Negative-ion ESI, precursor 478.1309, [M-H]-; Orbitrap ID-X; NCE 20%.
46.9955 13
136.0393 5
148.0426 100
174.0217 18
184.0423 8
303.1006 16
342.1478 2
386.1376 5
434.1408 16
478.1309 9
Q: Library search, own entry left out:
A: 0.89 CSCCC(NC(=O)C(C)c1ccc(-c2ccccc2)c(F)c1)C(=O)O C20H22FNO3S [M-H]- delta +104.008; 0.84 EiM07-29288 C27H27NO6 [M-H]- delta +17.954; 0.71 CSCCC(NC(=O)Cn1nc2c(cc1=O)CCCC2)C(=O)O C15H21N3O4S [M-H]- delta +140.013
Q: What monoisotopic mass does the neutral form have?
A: 479.1403
Q: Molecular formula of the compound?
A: C26H25NO6S
Q: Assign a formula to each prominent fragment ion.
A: 434.1408 C25H24NO4S-, 174.0217 C6H8NO3S-, 148.0426 C5H10NO2S-
Q: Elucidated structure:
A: CSCCC(NC(=O)Cc1c(C)c2cc3c(-c4ccc(C)cc4)coc3cc2oc1=O)C(=O)O
Q: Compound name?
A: EiM07-29218
